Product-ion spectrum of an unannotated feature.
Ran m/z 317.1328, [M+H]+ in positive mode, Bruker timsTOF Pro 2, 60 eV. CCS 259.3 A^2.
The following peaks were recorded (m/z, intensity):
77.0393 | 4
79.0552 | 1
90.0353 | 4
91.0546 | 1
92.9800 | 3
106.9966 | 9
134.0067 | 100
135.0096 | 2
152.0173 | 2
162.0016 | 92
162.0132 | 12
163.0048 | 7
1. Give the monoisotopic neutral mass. 316.1245
2. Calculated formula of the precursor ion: C17H21N2O2S+
3. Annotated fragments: 162.0016 C8H4NOS+; 134.0067 C7H4NS+; 90.0353 C6H4N+
4. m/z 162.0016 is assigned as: C8H4NOS+
5. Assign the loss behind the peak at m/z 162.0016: C9H17NO
6. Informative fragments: 77.0393 = phenyl
7. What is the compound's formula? C17H20N2O2S
8. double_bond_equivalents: 9
9. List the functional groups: amide; alcohol; benzene ring; piperidine; thiazole
10. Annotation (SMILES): O=C(c1cccc2scnc12)N1CCC(O)(C2CCC2)CC1
